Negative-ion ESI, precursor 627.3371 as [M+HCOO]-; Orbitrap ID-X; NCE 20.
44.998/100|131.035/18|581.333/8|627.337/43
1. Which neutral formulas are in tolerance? C27H49ClF6N2O2 (+0.4 ppm), C23H51ClN10OS2 (+2.0 ppm), C31H50O10 (-2.6 ppm); 133 CHNOPSFCl formulas within 5 ppm
2. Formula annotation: C31H50O10
3. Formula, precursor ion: C32H51O12-
4. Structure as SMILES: C=CC1(C)C=C2CCC3C(C)(C)C(OC4OC(CO)C(O)C4O)CCC3(C)C2CC1OC1OC(C)C(O)C(O)C1O
